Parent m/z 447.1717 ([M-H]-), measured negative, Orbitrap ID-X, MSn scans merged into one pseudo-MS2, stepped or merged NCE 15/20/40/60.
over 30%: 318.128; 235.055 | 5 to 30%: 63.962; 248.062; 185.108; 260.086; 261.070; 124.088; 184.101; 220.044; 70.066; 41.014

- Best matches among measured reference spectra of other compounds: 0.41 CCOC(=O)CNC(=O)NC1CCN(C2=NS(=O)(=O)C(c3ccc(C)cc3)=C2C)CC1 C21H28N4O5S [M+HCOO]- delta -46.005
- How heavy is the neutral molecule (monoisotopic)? 448.1780
- Possible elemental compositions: C17H24F4N8S (+2.0 ppm), C21H28N4O5S (+2.1 ppm), C16H34FN2O7PS (-4.2 ppm); 105 CHNOPSFCl formulas within 5 ppm
- Give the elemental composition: C21H28N4O5S
- Note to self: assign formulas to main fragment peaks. 318.128 C16H20N3O2S-; 248.062 C12H12N2O2S-; 235.055 C11H11N2O2S-; 185.108 C12H13N2-; 63.962 O2S-
- What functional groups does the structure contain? ester; methoxy; sulfonamide; urea; benzene ring
- Compound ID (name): METHYL N-({4-[4-METHYL-5-(4-METHYLPHENYL)-1,1-DIOXIDO-3-ISOTHIAZOLYL]-1,4-DIAZEPAN-1-YL}CARBONYL)ALANINATE
- Write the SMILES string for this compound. COC(=O)C(C)NC(=O)N1CCCN(C2=NS(=O)(=O)C(c3ccc(C)cc3)=C2C)CC1
